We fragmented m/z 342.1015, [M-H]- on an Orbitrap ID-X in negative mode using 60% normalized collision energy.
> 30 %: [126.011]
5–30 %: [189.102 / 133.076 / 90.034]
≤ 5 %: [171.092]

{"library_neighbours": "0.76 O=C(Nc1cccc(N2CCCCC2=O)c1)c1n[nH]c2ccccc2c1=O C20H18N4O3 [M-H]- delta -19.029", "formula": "C18H18ClN3O2", "groups": "lactam; urea; benzene ring; aryl chloride", "smiles": "O=C(Nc1cccc(N2CCCCC2=O)c1)Nc1ccccc1Cl"}
